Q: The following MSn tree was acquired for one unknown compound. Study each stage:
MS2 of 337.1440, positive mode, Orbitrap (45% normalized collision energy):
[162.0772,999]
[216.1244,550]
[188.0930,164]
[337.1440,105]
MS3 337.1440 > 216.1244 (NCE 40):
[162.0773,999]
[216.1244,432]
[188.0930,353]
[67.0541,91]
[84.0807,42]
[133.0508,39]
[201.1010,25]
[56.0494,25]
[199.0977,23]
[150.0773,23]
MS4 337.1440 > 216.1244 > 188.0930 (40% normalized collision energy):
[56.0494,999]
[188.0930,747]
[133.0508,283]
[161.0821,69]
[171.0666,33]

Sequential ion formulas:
C14H21N6O2S+ -(C3H7NO2S)-> C11H14N5+ -(C2H4)-> C9H10N5+
Q: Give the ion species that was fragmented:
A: [M+H]+
Q: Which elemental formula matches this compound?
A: C14H20N6O2S
Q: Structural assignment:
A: Cn1ncc2c(N3CCC(NS(=O)(=O)C4CC4)CC3)ncnc21
